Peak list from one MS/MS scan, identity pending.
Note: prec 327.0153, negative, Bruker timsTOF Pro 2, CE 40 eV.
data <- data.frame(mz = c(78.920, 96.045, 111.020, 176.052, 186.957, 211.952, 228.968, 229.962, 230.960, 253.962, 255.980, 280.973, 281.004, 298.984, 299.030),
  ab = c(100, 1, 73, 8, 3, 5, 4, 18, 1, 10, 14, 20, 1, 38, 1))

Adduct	[M-H]-
Neutral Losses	C2H4 (ethylene) to 298.984
Formula	C13H14BrFN2O2
Smiles	Cc1c(Br)cc(F)cc1C(=O)NC1(C(N)=O)CCC1
